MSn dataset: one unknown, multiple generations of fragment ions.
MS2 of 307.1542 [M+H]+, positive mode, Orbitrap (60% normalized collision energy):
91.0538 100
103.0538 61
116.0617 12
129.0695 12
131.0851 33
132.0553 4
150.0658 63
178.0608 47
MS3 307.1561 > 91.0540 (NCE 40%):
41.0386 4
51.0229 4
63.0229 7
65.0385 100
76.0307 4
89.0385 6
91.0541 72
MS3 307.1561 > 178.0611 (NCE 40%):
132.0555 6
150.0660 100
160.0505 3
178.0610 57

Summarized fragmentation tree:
C18H19N4O+ -(C11H12N4O)-> C7H7+
{"formula": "C18H18N4O", "smiles": "Cn1cnc2c(C(=O)NC3(c4ccccc4)CCC3)ccnc21"}
